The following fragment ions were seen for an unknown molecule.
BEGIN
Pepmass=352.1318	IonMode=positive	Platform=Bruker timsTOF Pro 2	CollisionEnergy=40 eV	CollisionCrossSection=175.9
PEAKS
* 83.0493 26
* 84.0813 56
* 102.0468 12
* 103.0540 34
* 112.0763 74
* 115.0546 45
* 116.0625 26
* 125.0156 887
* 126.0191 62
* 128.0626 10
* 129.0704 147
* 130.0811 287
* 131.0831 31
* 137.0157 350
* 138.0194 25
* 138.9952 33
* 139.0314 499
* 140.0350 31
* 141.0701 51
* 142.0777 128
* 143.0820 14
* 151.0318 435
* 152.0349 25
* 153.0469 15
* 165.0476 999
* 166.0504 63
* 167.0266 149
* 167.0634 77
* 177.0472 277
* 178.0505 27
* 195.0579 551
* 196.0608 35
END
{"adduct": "[M+H]+", "neutral_mass": "351.1237", "precursor_ion": "C18H23ClNO4+", "fragments": "195.0579 C11H12ClO+, 165.0476 C10H10Cl+, 125.0156 C7H6Cl+", "diagnostic_ions": "125.0156 = chlorobenzyl", "formula": "C18H22ClNO4", "rdbe": "8", "groups": "carboxylic acid; amide; benzene ring; piperidine; aryl chloride", "name": "1-[4-(4-chlorophenyl)oxane-4-carbonyl]piperidine-3-carboxylic acid", "smiles": "O=C(O)C1CCCN(C(=O)C2(c3ccc(Cl)cc3)CCOCC2)C1"}
